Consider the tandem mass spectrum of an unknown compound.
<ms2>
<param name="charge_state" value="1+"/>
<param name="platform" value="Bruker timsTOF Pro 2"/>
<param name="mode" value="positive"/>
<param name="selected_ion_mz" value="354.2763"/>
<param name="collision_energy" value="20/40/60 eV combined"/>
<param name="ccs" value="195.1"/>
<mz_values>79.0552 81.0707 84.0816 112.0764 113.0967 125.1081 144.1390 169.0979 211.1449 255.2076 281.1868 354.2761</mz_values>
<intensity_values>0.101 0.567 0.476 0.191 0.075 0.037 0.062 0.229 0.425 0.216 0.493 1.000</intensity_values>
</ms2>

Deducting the [M+H]+ adduct from the precursor gives 354.2763 - 1.0073 = 353.2690 Da.
Candidates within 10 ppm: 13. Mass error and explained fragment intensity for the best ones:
C19H35N3O3 +3.3 ppm, 60%
C17H37F2N3S +4.0 ppm, 17%
C14H36ClN7O +5.8 ppm, 19%
C13H36N7O2P +6.3 ppm, 25%
best_formula=C19H35N3O3 ppm_error=+3.3 rdbe=4
Interpreting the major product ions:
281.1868 C15H25N2O3+, loss of C4H11N
255.2076 C14H27N2O2+, loss of C5H9NO
211.1449 C11H19N2O2+, loss of C8H17NO
169.0979 C8H13N2O2+, loss of C11H23NO
113.0967 C7H13O+, loss of C12H23N3O2
112.0764 C6H10NO+, loss of C13H26N2O2
84.0816 C5H10N+, loss of C14H26N2O3; tetrahydropyridinium (piperidine type)
81.0707 C6H9+, loss of C13H27N3O3
79.0552 C6H7+, loss of C13H29N3O3
The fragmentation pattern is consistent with C1(OC)CCC(N(C)C(=O)C2CCCN(C(=O)NCC(C)C)C2)CC1, formula C19H35N3O3.
